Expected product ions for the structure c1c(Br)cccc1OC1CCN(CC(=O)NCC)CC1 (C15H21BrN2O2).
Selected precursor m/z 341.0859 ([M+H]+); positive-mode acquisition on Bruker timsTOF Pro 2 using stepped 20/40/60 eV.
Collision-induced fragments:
341.086 (100)
268.034 (99)
96.081 (57)
146.073 (26)
131.050 (26)
169.134 (23)
145.065 (12)
